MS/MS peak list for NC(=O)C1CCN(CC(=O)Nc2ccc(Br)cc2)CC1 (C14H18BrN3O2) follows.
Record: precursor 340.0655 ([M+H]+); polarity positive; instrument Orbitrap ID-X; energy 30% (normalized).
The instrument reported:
strong (>30%): 124.0756 [C7H10NO+] 141.1022 [C7H13N2O+] 323.0402 [C14H16BrN2O2+]
medium (5-30%): 96.0806 [C6H10N+] 295.0453 [C13H16BrN2O+] 340.0665 [C14H19BrN3O2+]
weak (<5%): 93.0571 [C6H7N+] 106.0650 [C7H8N+]
